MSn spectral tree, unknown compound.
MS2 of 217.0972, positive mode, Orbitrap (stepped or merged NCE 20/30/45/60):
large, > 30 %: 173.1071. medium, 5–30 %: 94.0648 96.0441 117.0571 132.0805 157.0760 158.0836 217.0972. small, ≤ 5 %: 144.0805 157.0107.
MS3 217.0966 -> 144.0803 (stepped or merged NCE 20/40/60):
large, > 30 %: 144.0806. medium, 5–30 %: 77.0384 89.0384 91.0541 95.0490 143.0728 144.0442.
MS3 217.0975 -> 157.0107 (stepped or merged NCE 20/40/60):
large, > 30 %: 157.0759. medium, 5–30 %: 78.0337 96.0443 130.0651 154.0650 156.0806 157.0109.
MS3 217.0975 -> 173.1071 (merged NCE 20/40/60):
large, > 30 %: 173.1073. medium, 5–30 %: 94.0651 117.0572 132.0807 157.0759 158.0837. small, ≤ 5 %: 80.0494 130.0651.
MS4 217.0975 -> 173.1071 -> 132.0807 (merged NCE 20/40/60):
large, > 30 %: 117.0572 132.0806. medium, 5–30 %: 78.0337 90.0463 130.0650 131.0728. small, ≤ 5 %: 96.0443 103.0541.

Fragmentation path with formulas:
C12H13N2O2+ -(CO2)-> C11H13N2+ -(C2H3N)-> C9H10N+
Adduct	[M+H]+
Formula	C12H12N2O2
Name	2,5-dimethyl-1-(pyridin-2-yl)-1H-pyrrole-3-carboxylic acid
Smiles	c1cccnc1-n1c(C)cc(C(=O)O)c1C
